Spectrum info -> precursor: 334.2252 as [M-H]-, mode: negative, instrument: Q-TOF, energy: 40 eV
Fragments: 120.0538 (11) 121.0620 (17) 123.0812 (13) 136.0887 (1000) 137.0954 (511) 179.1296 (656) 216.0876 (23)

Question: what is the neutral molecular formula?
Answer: C17H29N5O2
Question: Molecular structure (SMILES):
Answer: C(=O)(NCC1CCOC(C)C1)N1CCn2c(C(C)C)nnc2C1C
